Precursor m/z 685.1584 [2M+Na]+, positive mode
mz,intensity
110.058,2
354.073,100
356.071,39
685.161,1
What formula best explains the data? C15H14ClN5O2. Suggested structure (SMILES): N#Cc1ccc(-n2ccc(NC(=O)N3CCC(O)C3)n2)c(Cl)c1. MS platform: Bruker timsTOF Pro 2. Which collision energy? 20/40/60 eV combined. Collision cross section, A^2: 239.6.
